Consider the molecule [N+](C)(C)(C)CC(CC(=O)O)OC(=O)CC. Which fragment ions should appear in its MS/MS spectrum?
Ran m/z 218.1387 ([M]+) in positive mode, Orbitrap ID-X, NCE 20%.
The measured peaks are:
218.139 : 254 (C10H20NO4+)
159.065 : 166 (C7H11O4+)
144.102 : 27 (C7H14NO2+)
85.028 : 1000 (C4H5O2+)
60.081 : 152 (C3H10N+)
